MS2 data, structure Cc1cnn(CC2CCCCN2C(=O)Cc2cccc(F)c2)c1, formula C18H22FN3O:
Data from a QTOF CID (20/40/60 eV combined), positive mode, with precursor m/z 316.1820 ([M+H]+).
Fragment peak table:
m/z,intensity,Annotation
98.0970,19.1,C6H12N+
109.0454,21.3,C7H6F+
234.1298,100.0,C14H17FNO+
316.1827,2.1,C18H23FN3O+
